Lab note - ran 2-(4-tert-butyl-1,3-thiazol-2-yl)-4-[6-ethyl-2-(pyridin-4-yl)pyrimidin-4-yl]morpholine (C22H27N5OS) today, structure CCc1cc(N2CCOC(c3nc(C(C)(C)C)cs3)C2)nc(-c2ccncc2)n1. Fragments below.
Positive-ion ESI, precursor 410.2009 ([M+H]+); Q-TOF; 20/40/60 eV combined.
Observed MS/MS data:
# ProductMz;Relative intensity;Ion
105.045;2;C6H5N2+
166.069;3;C9H12NS+
184.085;4;
200.115;2;
213.114;7;C12H13N4+
227.093;11;C12H11N4O+
227.130;41;C13H15N4+
255.124;13;C14H15N4O+
269.140;10;C15H17N4O+
394.170;11;C21H24N5OS+
410.202;100;C22H28N5OS+
